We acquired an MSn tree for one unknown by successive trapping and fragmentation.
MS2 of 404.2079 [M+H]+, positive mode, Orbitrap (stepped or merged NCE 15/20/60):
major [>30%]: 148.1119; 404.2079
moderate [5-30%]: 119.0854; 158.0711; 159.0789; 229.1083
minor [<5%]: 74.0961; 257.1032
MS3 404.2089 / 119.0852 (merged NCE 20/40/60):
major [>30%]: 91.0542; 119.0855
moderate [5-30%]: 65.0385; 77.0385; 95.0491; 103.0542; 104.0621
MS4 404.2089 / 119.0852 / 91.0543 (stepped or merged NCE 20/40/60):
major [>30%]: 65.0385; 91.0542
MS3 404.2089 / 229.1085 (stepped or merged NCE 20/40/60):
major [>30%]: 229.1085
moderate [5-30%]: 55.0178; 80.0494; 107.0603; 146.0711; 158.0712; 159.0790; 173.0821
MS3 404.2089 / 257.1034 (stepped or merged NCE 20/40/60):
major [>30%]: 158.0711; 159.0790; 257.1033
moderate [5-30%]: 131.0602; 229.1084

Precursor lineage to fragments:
C23H26N5O2+, minus C14H15N5O2 gives C9H11+, minus C2H4 gives C7H7+
C23H26N5O2+, minus C11H13NO gives C12H13N4O+
C23H26N5O2+, minus C10H13N gives C13H13N4O2+
1. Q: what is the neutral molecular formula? C23H25N5O2
2. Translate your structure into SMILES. Cc1cc(C)c(N2CC(C(=O)NCc3ccnc(-n4ccnc4)c3)CC2=O)c(C)c1
